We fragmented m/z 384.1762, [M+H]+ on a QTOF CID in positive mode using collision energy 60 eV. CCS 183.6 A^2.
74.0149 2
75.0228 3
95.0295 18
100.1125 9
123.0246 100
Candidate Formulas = C15H27F2N3O4S (-0.3 ppm), C18H26FN3O3S (+2.7 ppm), C13H21N9O5 (+6.2 ppm); 77 CHNOPSFCl formulas within 10 ppm
Formula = C18H26FN3O3S
Fragments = 123.0246 C7H4FO+; 100.1125 C6H14N+; 95.0295 C6H4F+
Rdbe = 7
Smiles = CC1CCCN(S(=O)(=O)NC2CCN(C(=O)c3ccccc3F)CC2)C1
